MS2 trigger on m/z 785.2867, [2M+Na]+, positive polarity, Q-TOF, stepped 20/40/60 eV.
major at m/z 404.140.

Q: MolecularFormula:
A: C21H20FN3O3
